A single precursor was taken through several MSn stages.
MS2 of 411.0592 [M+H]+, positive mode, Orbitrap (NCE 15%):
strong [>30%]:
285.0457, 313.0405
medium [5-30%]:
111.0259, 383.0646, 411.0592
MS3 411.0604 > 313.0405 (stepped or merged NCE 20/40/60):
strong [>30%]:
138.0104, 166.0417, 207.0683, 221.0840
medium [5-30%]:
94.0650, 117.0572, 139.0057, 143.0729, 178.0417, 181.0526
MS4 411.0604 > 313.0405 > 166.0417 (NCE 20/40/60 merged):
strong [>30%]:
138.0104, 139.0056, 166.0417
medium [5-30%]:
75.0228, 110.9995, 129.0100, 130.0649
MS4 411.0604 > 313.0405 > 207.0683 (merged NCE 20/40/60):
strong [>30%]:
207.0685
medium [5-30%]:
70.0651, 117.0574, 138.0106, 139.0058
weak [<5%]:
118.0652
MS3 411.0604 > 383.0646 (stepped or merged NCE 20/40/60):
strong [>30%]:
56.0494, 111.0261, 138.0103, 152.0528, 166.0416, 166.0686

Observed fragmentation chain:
C18H20ClN2O3S2+ -(C5H6S)-> C13H14ClN2O3S+ -(C4H5NO3S)-> C9H9ClN+
C18H20ClN2O3S2+ -(C5H6S)-> C13H14ClN2O3S+ -(C2H2O3S)-> C11H12ClN2+
C18H20ClN2O3S2+ -(CO)-> C17H20ClN2O2S2+
FORMULA	C18H19ClN2O3S2
SMILES	O=C1CN(CCc2cccs2)C2CS(=O)(=O)CC2N1c1ccc(Cl)cc1
